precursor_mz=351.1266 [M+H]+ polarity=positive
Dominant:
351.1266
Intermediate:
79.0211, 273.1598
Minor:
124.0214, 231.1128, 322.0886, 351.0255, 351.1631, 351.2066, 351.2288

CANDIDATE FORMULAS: C17H20FN2O3P (-0.7 ppm), C10H24ClFN4O4S (+0.7 ppm), C18H22O5S (+1.5 ppm), C19H18N4OS (-2.3 ppm), C11H17ClF2N8O (+3.2 ppm); 43 CHNOPSFCl formulas within 5 ppm
FORMULA: C19H18N4OS
CLASS: Organoheterocyclic compounds > Imidazopyridines
SMILES: n1c(-c2c(C)nc3ccccn23)csc1Nc1ccc(OCC)cc1
INSTRUMENT: Orbitrap ID-X
COLLISION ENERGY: NCE 20%
